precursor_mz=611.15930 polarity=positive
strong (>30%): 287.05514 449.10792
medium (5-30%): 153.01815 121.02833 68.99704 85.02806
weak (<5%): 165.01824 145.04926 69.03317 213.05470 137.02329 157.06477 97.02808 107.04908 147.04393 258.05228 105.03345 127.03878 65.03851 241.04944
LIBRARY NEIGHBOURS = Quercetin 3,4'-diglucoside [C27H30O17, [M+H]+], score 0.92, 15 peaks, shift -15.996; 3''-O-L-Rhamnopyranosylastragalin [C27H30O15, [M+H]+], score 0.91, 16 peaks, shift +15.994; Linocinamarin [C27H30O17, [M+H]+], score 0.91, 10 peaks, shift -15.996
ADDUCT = [M+H]+
CANDIDATE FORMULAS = C35H22F4N2O4 (+0.7 ppm), C31H32FN2O4PS2 (-0.8 ppm), C27H30O16 (-2.2 ppm), C23H34N2O13S2 (+2.9 ppm), C28H25F3N8OS2 (-4.0 ppm); 507 CHNOPSFCl formulas within 5 ppm
FORMULA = C27H30O16
PRECURSOR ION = C27H31O16+
NEUTRAL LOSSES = C6H10O5 (an anhydrohexose) to 449.10792
DIAGNOSTIC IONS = 153.01815 = flavonoid A-ring RDA ion (1,3A+)
RDBE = 13
CLASS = Phenylpropanoids and polyketides > Flavonoids
NP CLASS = Shikimates and Phenylpropanoids / Flavonoids
SMILES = O=c1c(OC2OC(CO)C(O)C(O)C2O)c(-c2ccc(O)cc2)oc2cc(OC3OC(CO)C(O)C(O)C3O)cc(O)c12
NAME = Kaempferol 3,7-diglucoside
REPORTED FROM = Vicia faba, Trigonella foenum-graecum and others
INSTRUMENT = Orbitrap ID-X, MSn scans merged into one pseudo-MS2
COLLISION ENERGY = stepped or merged NCE 15/20/40/60
